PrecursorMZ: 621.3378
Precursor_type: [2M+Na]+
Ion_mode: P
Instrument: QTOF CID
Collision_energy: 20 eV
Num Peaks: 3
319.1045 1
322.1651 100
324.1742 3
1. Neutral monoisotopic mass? 299.1746
2. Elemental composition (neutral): C16H21N5O
3. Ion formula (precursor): C32H42N10NaO2+
